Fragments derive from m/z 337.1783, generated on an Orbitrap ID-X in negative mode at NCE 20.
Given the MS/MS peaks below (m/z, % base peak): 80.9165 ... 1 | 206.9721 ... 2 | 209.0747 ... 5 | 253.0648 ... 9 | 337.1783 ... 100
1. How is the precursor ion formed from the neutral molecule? [M-H]-
2. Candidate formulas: C18H22N6O (+0.2 ppm), C20H25F3O (-0.5 ppm), C23H24F2 (+2.9 ppm); 20 CHNOPSFCl formulas within 5 ppm
3. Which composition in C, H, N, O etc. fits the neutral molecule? C18H22N6O
4. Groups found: methoxy, benzene ring, piperidine, pyrazole
5. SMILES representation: COC1CCN(c2nnc(-c3cc(-c4ccccc4)n[nH]3)n2C)CC1
